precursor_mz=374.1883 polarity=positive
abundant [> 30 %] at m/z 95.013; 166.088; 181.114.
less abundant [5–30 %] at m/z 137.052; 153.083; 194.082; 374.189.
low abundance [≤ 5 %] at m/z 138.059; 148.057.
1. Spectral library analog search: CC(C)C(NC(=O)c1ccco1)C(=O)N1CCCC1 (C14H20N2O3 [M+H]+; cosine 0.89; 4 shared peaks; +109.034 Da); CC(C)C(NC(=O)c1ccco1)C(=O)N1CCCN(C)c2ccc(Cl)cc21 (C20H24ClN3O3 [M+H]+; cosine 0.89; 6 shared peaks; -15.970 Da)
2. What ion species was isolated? [M+H]+
3. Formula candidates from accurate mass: C20H24FN3O3 (+2.3 ppm), C18H21F2N7 (-4.4 ppm), C15H33ClNO5P (+6.8 ppm); 68 CHNOPSFCl formulas within 10 ppm
4. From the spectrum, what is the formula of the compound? C20H24FN3O3
5. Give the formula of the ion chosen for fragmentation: C20H25FN3O3+
6. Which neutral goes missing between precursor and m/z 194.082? C10H13FN2
7. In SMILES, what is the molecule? N1(C)CCCN(C(=O)C(NC(=O)c2ccco2)C(C)C)c2cc(F)ccc21
8. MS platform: Bruker timsTOF Pro 2
9. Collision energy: 20/40/60 eV combined
10. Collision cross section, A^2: 184.2
